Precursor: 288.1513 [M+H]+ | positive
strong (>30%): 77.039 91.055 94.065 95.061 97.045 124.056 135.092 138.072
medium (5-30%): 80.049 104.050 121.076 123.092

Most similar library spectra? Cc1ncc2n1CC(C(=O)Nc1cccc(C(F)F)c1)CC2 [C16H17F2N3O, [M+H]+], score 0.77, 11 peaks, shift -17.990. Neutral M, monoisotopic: 287.1434. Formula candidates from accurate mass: C16H18FN3O (+2.2 ppm), C15H23ClFNO (-4.2 ppm), C11H18F5N3 (+6.7 ppm), C11H24F2NO3P (-7.5 ppm); 17 CHNOPSFCl formulas within 10 ppm. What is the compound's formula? C16H18FN3O. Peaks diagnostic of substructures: 77.039 = phenyl. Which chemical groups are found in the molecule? amide; benzene ring; imidazole; aryl fluoride. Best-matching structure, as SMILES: Cc1ccc(F)c(NC(=O)C2CCc3cnc(C)n3C2)c1. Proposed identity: N-(2-fluoro-5-methylphenyl)-3-methyl-5H,6H,7H,8H-imidazo[1,5-a]pyridine-6-carboxamide. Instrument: Bruker timsTOF Pro 2. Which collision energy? 60 eV. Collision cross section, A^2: 170.3.
